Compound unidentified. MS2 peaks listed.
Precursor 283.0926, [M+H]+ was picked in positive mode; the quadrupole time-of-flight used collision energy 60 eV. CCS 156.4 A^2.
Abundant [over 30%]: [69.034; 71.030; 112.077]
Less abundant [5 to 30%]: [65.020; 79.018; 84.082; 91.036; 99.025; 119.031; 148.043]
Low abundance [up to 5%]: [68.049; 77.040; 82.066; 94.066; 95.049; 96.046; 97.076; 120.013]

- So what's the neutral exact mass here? 282.0850
- Precursor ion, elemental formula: C10H17F2N2O3S+
- What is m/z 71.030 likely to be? C4H4F+
- Loss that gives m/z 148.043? C5H7F2NO
- What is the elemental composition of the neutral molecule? C10H16F2N2O3S
- What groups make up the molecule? amide, sulfonamide
- Structure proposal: CC1C(C(=O)NCCN2CCCS2(=O)=O)C1(F)F
